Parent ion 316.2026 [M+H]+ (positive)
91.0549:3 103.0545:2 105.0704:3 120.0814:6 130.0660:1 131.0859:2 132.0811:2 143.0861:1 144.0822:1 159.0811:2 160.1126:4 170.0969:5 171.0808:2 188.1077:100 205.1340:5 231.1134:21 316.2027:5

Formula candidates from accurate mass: C11H25N9S (-0.1 ppm), C18H25N3O2 (+2.1 ppm), C13H26ClN7 (+4.8 ppm), C15H29N3O2S (-8.6 ppm); 18 CHNOPSFCl formulas within 10 ppm
State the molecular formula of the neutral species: C18H25N3O2
Main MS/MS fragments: 231.1134 C13H15N2O2+, 188.1077 C12H14NO+, 120.0814 C8H10N+
Substructure-indicative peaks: 91.0549 = benzyl/tropylium
Report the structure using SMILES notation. CC1(C)CCN1C(=O)NC(CN1CCCC1=O)c1ccccc1
Which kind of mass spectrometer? Bruker timsTOF Pro 2
Collision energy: 20/40/60 eV combined
Collision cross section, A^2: 254.0
